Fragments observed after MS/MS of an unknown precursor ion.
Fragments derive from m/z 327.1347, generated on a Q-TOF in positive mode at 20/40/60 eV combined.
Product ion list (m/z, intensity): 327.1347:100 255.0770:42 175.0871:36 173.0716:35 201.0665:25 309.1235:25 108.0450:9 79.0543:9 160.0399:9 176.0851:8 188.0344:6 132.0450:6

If [M+H]+ is correct, the neutral compound is 327.1347 - 1.0073 = 326.1274 Da.
Within 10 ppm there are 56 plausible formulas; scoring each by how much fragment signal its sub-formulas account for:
C11H18N8O2S +0.2 ppm, 100%
C18H18N2O4 +2.4 ppm, 100%
C13H19ClN6O2 +5.0 ppm, 88%
C12H19N6O3P +5.5 ppm, 100%
C11H15FN8O3 +7.1 ppm, 100%
Parsimony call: C18H18N2O4 (+2.4 ppm, RDBE 11) beats C11H18N8O2S, which covers the fragments equally but needs more heteroatom kinds.
My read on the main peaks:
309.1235 C18H17N2O3+, loss of water (H2O)
255.0770 C14H11N2O3+, loss of C4H8O
201.0665 C11H9N2O2+, loss of C7H10O2
175.0871 C10H11N2O+, loss of C8H8O3
173.0716 C10H9N2O+, loss of C8H10O3
108.0450 C6H6NO+, loss of C12H13NO3
79.0543 C6H7+, loss of C12H12N2O4
Structural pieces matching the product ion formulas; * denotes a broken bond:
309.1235 *C(=O)C1CC=CCC1C(=O)Nc1ccc2oc(C3CC3)nc2c1
201.0665 *C(=O)Nc1ccc2oc(C3CC3)nc2c1
175.0871 *Nc1ccc2oc(C3CC3)nc2c1
173.0716 *Nc1ccc2oc(C3CC3)nc2c1
What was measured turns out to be c1(C2CC2)nc2cc(NC(=O)C3CC=CCC3C(=O)O)ccc2o1, i.e. C18H18N2O4.
